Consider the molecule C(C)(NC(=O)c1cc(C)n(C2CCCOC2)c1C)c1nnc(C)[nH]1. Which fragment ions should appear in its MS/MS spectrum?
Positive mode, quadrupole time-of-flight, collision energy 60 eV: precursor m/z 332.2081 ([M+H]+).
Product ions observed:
85.0656 / 7 C5H9O+, 94.0659 / 10 C6H8N+, 122.0606 / 100 C7H8NO+, 206.1185 / 15 C12H16NO2+
Ion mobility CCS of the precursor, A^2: 185.3
